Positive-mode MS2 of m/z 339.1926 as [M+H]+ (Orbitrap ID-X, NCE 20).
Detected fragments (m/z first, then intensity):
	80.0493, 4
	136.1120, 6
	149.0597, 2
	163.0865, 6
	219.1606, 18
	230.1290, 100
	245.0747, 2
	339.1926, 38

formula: C18H22N6O
fragments: 230.1290 C13H16N3O+; 219.1606 C12H19N4+; 163.0865 C9H11N2O+; 136.1120 C9H14N+; 80.0493 C5H6N+
groups: tertiary amine, nitrile, pyridine, piperidine
smiles: N#Cc1ccnc(OCC2CCCN(Cc3nnc4n3CCC4)C2)c1
